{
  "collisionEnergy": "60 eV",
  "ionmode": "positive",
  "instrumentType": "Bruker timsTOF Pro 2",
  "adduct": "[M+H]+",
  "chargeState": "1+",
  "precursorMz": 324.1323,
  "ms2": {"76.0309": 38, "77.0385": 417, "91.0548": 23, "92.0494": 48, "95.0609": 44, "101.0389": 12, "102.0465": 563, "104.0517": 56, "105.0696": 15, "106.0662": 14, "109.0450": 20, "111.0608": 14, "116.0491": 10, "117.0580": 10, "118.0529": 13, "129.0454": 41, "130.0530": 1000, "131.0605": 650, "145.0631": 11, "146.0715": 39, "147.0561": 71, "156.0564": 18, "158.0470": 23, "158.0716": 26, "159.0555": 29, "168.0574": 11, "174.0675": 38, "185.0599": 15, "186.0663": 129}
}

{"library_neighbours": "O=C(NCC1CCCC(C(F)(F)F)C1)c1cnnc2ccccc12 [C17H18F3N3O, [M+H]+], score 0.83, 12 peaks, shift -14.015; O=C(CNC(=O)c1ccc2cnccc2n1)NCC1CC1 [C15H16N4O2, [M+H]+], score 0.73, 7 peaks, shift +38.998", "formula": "C16H16F3N3O", "precursor_ion": "C16H17F3N3O+", "fragments": "186.0663 C10H8N3O+; 174.0675 C9H8N3O+; 146.0715 C8H8N3+; 131.0605 C8H7N2+; 130.0530 C8H6N2+; 77.0385 C6H5+", "diagnostic_ions": "77.0385 = phenyl", "smiles": "O=C(NCC1(C(F)(F)F)CCCC1)c1cnnc2ccccc12"}
